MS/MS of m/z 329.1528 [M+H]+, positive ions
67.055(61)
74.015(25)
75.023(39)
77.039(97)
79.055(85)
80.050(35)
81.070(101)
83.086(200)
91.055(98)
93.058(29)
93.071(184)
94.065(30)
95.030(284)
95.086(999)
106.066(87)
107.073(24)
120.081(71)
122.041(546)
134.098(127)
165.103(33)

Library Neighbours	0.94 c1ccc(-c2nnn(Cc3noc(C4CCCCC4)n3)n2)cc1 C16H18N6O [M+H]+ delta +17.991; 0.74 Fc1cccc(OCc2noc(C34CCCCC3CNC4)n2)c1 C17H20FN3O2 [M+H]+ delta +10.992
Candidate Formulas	C13H26FO6P (+1.3 ppm), C16H17FN6O (+2.2 ppm), C17H26Cl2N2 (-5.4 ppm), C10H22ClFN6O3 (+8.9 ppm); 50 CHNOPSFCl formulas within 10 ppm
Formula	C16H17FN6O
Groups	benzene ring; aryl fluoride
Smiles	Fc1cccc(-c2nnn(Cc3noc(C4CCCCC4)n3)n2)c1
Name	2-[(5-cyclohexyl-1,2,4-oxadiazol-3-yl)methyl]-5-(3-fluorophenyl)-2H-1,2,3,4-tetrazole
Instrument	Bruker timsTOF Pro 2
Collision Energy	60 eV
Ccs	185.6
